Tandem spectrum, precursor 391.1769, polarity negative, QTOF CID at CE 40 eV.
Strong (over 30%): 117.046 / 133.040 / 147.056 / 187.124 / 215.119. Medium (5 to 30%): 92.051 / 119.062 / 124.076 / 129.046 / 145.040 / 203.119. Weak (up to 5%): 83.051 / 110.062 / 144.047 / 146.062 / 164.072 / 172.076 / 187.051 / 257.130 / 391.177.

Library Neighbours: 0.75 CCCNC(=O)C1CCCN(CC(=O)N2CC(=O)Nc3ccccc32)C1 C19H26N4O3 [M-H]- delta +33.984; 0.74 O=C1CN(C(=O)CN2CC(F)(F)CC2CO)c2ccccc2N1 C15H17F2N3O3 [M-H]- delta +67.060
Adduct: [M-H]-
Neutral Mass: 392.1848
Candidate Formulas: C18H29FO8 (-1.2 ppm), C22H24N4O3 (-1.7 ppm), C15H24N10OS (-3.4 ppm), C17H27F3N4OS (-4.1 ppm), C17H33ClF3O2P (-4.3 ppm); 91 CHNOPSFCl formulas within 10 ppm
Formula: C22H24N4O3
Fragments: 215.119 C13H15N2O-; 203.119 C12H15N2O-; 187.124 C12H15N2-; 147.056 C8H7N2O-; 133.040 C7H5N2O-; 129.046 C8H5N2-; 117.046 C7H5N2-; 92.051 C6H6N-
Smiles: O=C1CN(C(=O)CN2CCCC(C(=O)Nc3ccccc3)C2)c2ccccc2N1
